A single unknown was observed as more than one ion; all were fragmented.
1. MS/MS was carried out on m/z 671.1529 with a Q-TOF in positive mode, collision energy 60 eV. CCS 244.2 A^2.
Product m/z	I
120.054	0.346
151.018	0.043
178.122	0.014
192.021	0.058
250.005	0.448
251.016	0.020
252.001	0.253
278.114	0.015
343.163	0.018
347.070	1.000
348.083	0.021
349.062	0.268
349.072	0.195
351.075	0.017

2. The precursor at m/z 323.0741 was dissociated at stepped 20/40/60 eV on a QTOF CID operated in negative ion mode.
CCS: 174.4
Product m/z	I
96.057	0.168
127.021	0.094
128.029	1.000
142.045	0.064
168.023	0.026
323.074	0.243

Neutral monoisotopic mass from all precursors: 324.0818 from 671.1529 as [2M+Na]+; 324.0814 from 323.0741 as [M-H]-.
FORMULA	C14H17ClN4OS
FRAGMENTS	from the [2M+Na]+ precursor, 347.070 C14H17ClN4NaOS+; 120.054 C4H7N3Na+
SMILES	Cc1cc(C)c(NC(=O)CSc2nnc(C)n2C)c(Cl)c1
